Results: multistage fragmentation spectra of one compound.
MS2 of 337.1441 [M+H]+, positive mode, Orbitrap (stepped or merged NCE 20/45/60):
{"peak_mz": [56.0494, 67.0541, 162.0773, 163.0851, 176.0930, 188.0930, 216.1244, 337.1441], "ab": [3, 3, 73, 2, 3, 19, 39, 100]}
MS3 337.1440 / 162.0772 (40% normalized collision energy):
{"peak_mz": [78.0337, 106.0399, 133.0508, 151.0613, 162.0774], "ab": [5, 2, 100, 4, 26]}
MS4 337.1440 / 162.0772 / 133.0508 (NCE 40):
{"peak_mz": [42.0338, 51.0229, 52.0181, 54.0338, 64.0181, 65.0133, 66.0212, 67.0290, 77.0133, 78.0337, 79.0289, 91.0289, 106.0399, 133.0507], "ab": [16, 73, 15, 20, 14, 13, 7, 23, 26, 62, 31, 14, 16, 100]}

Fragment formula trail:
C14H21N6O2S+, minus C7H13NO2S gives C7H8N5+, minus CH3N gives C6H5N4+
Formula: C14H20N6O2S
Smiles: Cn1ncc2c(N3CCC(NS(=O)(=O)C4CC4)CC3)ncnc21
